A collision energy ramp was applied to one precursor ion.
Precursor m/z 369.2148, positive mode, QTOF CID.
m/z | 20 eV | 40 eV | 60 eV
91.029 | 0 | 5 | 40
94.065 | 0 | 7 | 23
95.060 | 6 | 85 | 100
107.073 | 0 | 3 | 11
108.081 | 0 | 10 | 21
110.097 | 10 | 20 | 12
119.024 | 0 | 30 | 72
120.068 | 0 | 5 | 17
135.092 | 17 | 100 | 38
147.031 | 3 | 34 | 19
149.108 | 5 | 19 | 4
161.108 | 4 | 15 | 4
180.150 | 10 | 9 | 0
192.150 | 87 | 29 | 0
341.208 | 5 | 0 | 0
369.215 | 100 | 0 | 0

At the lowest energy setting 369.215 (C18H25N8O+) is the base peak; at the highest, 95.060 (C5H7N2+) is.
{"adduct": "[M+H]+", "fragments": "192.150 C11H18N3+, 161.108 C10H13N2+, 149.108 C9H13N2+, 147.031 C6H3N4O+, 135.092 C8H11N2+, 120.068 C7H8N2+, 110.097 C7H12N+, 108.081 C7H10N+", "formula": "C18H24N8O", "smiles": "n1cc(C(=O)N(C)CC2CCCN(C)C2c2cnn(C)c2)cc2nn[nH]c12"}
